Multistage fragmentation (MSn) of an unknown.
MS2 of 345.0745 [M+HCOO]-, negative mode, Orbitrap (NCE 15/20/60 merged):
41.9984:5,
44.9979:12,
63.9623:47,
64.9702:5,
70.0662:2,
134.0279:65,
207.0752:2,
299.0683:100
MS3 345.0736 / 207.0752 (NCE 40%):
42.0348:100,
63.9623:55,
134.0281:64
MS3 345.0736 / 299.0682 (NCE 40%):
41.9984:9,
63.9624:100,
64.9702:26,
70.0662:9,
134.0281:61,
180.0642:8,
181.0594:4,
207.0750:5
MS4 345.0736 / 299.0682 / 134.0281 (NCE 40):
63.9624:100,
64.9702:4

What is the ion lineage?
C11H16F3N2O5S-, minus C3H6O4S gives C8H10F3N2O-
C11H16F3N2O5S-, minus CH2O2 gives C10H14F3N2O3S-, minus C6H6F3NO gives C4H8NO2S-
Q: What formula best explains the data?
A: C10H15F3N2O3S
Q: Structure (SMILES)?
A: O=C(NCC1(C(F)(F)F)CC1)N1CCS(=O)(=O)CC1
